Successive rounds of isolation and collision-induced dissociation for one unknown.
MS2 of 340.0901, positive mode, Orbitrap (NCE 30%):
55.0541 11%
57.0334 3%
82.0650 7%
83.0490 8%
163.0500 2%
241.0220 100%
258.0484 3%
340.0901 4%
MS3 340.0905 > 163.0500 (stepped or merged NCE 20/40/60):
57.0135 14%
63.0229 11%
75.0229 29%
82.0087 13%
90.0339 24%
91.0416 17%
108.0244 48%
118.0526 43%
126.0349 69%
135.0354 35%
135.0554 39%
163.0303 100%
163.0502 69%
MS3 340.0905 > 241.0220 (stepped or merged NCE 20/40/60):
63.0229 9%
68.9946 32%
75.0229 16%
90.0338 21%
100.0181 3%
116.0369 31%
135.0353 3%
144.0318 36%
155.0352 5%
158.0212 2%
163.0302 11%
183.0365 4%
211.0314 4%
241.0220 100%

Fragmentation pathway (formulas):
C15H13F3N3O3+ -(C5H9NO)-> C10H4F3N2O2+
1. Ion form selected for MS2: [M+H]+
2. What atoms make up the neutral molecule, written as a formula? C15H12F3N3O3
3. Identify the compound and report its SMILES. O=C(c1cccc(-c2noc(C(F)(F)F)n2)c1)N1C2COCC1C2
4. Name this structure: 6-{3-[5-(trifluoromethyl)-1,2,4-oxadiazol-3-yl]benzoyl}-3-oxa-6-azabicyclo[3.1.1]heptane
